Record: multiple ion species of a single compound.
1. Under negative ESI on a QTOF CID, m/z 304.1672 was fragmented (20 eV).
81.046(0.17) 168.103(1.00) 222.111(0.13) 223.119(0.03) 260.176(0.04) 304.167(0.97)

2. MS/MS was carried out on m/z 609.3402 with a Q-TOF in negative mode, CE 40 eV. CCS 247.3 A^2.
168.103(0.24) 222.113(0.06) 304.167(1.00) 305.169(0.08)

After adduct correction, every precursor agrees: 305.1745 from 304.1672 as [M-H]-; 305.1737 from 609.3402 as [2M-H]-.
formula	C16H23N3O3
fragments	from the [M-H]- precursor, 260.176 C15H22N3O-, 223.119 C12H17NO3-, 222.111 C12H16NO3-, 168.103 C9H14NO2-, 81.046 C4H5N2-
smiles	Cc1cnn(CCC(=O)N2CCC(C(=O)O)C3CCCC32)c1
